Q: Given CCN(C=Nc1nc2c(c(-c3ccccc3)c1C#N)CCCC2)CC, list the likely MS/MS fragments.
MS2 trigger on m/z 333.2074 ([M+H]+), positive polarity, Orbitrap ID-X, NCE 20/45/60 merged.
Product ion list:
46.0649 / 53 = C2H8N+
72.0803 / 55 = C4H10N+
74.0960 / 663 = C4H12N+
206.0963 / 30 = C15H12N+
260.1183 / 23 = C17H14N3+
262.1337 / 39 = C17H16N3+
333.2074 / 999 = C21H25N4+
